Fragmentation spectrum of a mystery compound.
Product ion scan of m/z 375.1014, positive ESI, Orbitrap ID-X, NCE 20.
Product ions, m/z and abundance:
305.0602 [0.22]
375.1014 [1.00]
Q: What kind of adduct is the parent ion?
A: [M+H]+
Q: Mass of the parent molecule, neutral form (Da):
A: 374.0946
Q: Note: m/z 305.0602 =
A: C14H11ClFN4O+
Q: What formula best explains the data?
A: C18H16ClFN4O2
Q: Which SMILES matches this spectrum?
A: Nc1cc2c(Nc3ccc(F)c(Cl)c3)ncnc2cc1OC1CCOC1
